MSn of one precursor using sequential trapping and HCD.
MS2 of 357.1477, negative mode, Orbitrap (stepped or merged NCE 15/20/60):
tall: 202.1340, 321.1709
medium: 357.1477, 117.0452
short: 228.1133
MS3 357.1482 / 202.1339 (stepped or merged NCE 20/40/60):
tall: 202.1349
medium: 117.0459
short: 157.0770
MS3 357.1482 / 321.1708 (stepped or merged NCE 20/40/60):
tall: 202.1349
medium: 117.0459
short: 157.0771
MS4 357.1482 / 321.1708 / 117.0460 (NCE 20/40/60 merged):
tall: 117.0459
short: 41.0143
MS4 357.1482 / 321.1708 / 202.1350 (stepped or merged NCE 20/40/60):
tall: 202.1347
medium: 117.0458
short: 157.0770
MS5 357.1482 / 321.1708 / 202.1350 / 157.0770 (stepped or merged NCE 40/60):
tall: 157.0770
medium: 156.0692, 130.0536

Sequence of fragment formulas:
C19H22ClN4O-, minus C7H6ClNO gives C12H16N3-
C19H22ClN4O-, minus ClH gives C19H21N4O-, minus C12H16N2O gives C7H5N2-
C19H22ClN4O-, minus ClH gives C19H21N4O-, minus C7H5NO gives C12H16N3-, minus C2H7N gives C10H9N2-
adduct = [M+Cl]-
formula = C19H22N4O
smiles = CCC(C)C(NC(=O)Nc1ccccc1)c1nc2ccccc2[nH]1
